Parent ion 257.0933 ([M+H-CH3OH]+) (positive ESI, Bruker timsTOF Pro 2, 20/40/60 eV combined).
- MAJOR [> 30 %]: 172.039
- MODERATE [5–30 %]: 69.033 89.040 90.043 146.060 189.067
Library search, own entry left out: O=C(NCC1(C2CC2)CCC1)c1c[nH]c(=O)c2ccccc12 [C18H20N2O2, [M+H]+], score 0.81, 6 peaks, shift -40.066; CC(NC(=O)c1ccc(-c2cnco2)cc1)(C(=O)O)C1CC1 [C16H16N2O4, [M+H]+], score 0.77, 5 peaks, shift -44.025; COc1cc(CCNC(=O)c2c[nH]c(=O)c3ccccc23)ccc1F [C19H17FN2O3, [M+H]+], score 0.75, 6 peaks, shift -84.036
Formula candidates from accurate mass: C11H23F2O2PS (-0.7 ppm), C15H16N2O4 (+4.3 ppm), C16H17FN2S (+9.0 ppm), C20H16O2 (-9.7 ppm); 36 CHNOPSFCl formulas within 10 ppm
Assigned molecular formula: C15H16N2O4
What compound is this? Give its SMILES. COC(=O)CC(C)NC(=O)c1ccc(-c2cnco2)cc1
Exam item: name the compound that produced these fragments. methyl 3-{[4-(1,3-oxazol-5-yl)phenyl]formamido}butanoate
